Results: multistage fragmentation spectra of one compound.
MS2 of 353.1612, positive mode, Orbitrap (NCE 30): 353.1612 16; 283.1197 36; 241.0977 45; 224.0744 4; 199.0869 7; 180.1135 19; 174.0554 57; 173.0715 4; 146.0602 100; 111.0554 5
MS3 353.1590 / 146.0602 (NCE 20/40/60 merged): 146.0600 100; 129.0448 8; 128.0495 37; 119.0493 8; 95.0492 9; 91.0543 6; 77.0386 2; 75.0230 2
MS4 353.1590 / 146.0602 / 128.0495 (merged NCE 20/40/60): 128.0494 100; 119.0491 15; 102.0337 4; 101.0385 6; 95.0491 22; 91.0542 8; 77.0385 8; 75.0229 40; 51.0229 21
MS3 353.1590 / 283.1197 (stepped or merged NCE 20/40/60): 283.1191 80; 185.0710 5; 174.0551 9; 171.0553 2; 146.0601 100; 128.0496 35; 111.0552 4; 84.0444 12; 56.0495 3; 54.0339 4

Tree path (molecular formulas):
C19H21N4O3+, minus C4H6O gives C15H15N4O2+
{"adduct": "[M+H]+", "formula": "C19H20N4O3", "smiles": "CC(C)c1nc(C2CN(C(=O)c3ccc4ccccc4n3)CCO2)no1"}
